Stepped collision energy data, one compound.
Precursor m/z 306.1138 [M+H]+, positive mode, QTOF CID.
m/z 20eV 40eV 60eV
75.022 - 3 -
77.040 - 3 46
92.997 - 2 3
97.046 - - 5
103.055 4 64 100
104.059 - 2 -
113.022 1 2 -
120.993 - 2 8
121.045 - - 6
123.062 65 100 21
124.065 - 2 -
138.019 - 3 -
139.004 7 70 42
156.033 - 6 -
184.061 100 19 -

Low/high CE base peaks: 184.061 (C8H10NO4+) / 103.055 (C8H7+).
Formula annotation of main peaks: 184.061 C8H10NO4+, 139.004 C6H3O4+, 123.062 C8H8F+, 103.055 C8H7+. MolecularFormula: C16H16FNO4. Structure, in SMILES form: CCN(C(=O)c1cc(C(=O)O)co1)C(C)c1ccc(F)cc1.
